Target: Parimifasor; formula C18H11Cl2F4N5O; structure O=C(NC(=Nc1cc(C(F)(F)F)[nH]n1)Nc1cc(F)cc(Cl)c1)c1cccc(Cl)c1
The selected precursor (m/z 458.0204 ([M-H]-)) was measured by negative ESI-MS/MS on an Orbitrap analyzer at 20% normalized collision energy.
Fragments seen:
168.9974 (4), 175.0234 (6), 288.0148 (7), 303.0054 (100), 313.0097 (30), 458.0184 (63)
